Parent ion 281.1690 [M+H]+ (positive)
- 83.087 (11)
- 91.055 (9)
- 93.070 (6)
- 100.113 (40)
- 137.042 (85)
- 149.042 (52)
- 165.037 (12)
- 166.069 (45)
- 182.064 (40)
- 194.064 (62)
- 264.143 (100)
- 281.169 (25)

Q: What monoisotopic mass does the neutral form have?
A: 280.1609
Q: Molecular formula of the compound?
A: C15H24N2OS
Q: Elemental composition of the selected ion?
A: C15H25N2OS+
Q: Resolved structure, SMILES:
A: Cc1ccccc1SCC(=O)NC(C)(CN)C(C)C
Q: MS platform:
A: Bruker timsTOF Pro 2
Q: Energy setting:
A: stepped 20/40/60 eV
Q: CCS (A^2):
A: 164.6
